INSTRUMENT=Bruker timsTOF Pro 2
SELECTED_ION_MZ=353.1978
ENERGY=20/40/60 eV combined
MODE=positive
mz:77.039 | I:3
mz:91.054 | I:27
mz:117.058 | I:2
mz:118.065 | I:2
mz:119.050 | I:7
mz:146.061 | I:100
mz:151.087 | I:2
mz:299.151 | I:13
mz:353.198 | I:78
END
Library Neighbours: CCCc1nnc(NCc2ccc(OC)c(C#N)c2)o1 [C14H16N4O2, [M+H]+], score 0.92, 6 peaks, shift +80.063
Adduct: [M+H]+
Candidate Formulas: C20H24N4O2 (+1.7 ppm), C19H29ClN2O2 (-3.5 ppm), C12H29ClN8S (-5.4 ppm), C17H34ClO3P (-8.2 ppm); 42 CHNOPSFCl formulas within 10 ppm
Formula: C20H24N4O2
Fragments: 299.151 C16H19N4O2+; 146.061 C9H8NO+; 119.050 C8H7O+; 91.054 C7H7+
Groups: methoxy, secondary amine, nitrile, benzene ring, pyrazole
Smiles: COc1ccc(CNC2CCOC2c2cnn(CC3CC3)c2)cc1C#N
